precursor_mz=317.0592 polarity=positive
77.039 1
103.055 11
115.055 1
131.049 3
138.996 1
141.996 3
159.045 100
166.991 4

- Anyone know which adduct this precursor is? [M+H]+
- If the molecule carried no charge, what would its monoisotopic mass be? 316.0518
- Suggest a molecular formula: C15H12N2O4S
- What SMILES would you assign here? Cc1c(C(=O)NCc2nc(C(=O)O)cs2)oc2ccccc12
- Any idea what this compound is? 2-{[(3-methyl-1-benzofuran-2-yl)formamido]methyl}-1,3-thiazole-4-carboxylic acid
- Instrument: Bruker timsTOF Pro 2
- Which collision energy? 40 eV
- Collision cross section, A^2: 234.2
